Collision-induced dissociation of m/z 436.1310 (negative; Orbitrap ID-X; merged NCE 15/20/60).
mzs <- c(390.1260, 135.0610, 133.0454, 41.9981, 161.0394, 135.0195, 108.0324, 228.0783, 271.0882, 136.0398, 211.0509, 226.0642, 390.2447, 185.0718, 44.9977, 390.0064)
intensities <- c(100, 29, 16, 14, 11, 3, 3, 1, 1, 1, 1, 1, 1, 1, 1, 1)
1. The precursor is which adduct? [M+HCOO]-
2. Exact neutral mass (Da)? 391.1332
3. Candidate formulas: C22H18FN3O3 (-1.1 ppm), C15H18FN9OS (-2.8 ppm), C16H29Cl2F2NOS (+3.3 ppm), C17H21F4N3OS (-3.4 ppm); 61 CHNOPSFCl formulas within 5 ppm
4. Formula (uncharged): C22H18FN3O3
5. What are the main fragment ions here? 390.1260 C22H17FN3O3-; 135.0610 C9H8F-; 133.0454 C9H6F-; 41.9981 CNO-
6. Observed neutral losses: CH2O2 (formic acid from the adduct) to 390.1260
7. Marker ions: 41.9981 = cyanate
8. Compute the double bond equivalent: 15
9. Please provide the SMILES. NC(=O)c1cccc(Oc2ccc(NC(=O)C3CC3c3ccc(F)cc3)cn2)c1
10. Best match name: 3-({5-[(1R,2R)-2-(4-fluorophenyl)cyclopropaneamido]pyridin-2-yl}oxy)benzamide
